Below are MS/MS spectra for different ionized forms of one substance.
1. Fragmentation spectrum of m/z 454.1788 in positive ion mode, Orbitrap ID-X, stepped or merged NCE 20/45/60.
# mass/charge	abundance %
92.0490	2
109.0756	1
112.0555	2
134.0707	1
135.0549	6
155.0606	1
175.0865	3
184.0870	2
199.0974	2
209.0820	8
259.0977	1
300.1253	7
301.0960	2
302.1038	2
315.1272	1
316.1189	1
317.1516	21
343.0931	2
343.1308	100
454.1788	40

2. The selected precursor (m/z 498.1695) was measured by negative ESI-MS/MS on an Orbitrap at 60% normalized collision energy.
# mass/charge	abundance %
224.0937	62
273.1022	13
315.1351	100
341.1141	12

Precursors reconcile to 453.1715 from 454.1788 as [M+H]+, 453.1713 from 498.1695 as [M+HCOO]-.
Question: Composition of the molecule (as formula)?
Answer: C25H20FN7O
Question: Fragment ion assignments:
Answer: from the [M+H]+ precursor, 343.1308 C19H15N6O+, 209.0820 C12H9N4+, 135.0549 C7H7N2O+
Question: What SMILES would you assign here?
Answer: Cn1cc(-c2ccc3c(Nc4cccc(NC(=O)Nc5cccc(F)c5)c4)ncnc3c2)cn1
Question: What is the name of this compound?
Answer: SP-96
